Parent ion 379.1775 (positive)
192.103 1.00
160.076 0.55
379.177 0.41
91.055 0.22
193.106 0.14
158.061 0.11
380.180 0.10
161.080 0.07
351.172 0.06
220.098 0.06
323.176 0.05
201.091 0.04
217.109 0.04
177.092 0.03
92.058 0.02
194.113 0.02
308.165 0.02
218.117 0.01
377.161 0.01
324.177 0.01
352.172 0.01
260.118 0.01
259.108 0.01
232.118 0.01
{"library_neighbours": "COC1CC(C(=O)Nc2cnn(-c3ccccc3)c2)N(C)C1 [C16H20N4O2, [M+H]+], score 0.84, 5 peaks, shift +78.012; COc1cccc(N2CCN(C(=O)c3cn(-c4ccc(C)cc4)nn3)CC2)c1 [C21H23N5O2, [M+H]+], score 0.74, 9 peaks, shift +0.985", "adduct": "[M+H]+", "formula": "C21H22N4O3", "fragments": "220.098 C12H14NO3+; 192.103 C11H14NO2+; 160.076 C10H10NO+; 158.061 C10H8NO+; 91.055 C7H7+", "groups": "amide, methoxy, benzene ring", "smiles": "COc1cc2c(cc1OC)CN(C(=O)c1cn(Cc3ccccc3)nn1)CC2", "instrument": "Bruker timsTOF Pro 2", "collision_energy": "20 eV", "ccs": "197.0"}
